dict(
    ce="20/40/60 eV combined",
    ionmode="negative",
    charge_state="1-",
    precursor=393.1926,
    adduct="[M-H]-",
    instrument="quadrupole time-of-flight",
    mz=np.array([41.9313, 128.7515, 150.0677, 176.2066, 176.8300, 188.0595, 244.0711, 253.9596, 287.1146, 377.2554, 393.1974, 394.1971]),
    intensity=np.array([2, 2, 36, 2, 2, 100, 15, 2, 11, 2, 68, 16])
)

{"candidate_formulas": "C18H30F3N2O2P (+0.4 ppm), C22H26N4O3 (-1.6 ppm), C17H32ClFN4OS (+7.5 ppm), C25H30O2S (+8.2 ppm), C18H32ClFN2O4 (-9.1 ppm); 71 CHNOPSFCl formulas within 10 ppm", "formula": "C22H26N4O3", "fragments": "287.1146 C14H15N4O3-; 244.0711 C12H10N3O3-; 188.0595 C10H8N2O2-", "smiles": "CCn1c(=O)[nH]c2cc(C(=O)NCC(Cc3ccccc3)N(C)C)ccc2c1=O", "name": "N-[2-(dimethylamino)-3-phenylpropyl]-3-ethyl-2,4-dioxo-1,2,3,4-tetrahydroquinazoline-7-carboxamide"}
